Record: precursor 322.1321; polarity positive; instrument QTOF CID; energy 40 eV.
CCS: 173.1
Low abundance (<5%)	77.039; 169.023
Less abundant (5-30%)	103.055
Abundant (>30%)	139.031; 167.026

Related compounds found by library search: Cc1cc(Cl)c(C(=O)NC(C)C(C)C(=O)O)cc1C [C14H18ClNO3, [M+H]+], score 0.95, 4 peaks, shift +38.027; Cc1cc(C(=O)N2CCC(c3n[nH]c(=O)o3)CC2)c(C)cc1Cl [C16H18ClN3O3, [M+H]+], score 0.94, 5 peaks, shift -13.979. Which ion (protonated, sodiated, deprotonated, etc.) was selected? [M+H]+. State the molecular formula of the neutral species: C16H20ClN3O2. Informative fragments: 77.039 = phenyl. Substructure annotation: amide, urea, benzene ring, piperidine, aryl chloride. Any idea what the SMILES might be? Cc1cc(C(=O)N2CCC3C(C2)NC(=O)N3C)c(C)cc1Cl.
